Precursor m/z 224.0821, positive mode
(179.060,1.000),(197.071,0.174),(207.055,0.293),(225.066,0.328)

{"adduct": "[M+H]+", "neutral_mass": "223.0746", "formula": "C13H9N3O", "neutral_losses": "H3N (ammonia) to 207.055; CH3NO (formamide (or NH3 + CO)) to 179.060", "class": "Diazanaphthalenes", "np_class": "Alkaloids; Anthranilic acid alkaloids; Phenazine alkaloids", "smiles": "NC(=O)c1cccc2nc3ccccc3nc12", "name": "phenazine-1-carboxamide", "instrument": "Orbitrap ID-X", "collision_energy": "NCE 45%"}
